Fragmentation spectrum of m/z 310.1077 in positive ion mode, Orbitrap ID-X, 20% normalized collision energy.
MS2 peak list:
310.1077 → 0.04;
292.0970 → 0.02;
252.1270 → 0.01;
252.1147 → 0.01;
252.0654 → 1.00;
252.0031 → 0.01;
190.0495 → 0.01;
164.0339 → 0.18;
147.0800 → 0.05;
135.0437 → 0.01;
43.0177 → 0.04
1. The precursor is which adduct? [M+H]+
2. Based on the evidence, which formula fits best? C18H15NO4
3. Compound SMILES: c1(O)c(C(CC(C)=O)c2ccccc2)c(=O)oc2cccnc12
